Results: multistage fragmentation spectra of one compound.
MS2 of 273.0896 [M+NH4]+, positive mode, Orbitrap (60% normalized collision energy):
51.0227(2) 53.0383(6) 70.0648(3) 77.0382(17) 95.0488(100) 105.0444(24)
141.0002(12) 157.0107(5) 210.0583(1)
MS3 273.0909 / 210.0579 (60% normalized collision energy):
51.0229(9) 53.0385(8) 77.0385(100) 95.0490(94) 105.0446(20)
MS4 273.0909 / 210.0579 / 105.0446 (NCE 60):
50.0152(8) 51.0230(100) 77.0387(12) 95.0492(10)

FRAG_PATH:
C11H17N2O4S+, minus CH5NO2 gives C10H12NO2S+
1. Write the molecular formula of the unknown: C11H13NO4S
2. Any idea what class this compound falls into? Organic acids and derivatives / Carboxylic acids and derivatives
3. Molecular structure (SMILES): N1(S(=O)(=O)c2ccccc2)CCCC1C(=O)O
